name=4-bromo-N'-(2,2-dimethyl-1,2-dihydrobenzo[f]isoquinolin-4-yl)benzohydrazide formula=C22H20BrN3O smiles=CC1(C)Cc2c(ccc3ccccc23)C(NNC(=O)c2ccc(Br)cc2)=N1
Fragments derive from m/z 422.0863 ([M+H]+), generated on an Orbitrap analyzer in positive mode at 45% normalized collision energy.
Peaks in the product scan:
strong (>30%): 182.943 [C7H4BrO+] 196.971 [C7H6BrN2+]
medium (5-30%): 206.096 [C15H12N+] 404.076 [C22H19BrN3+]
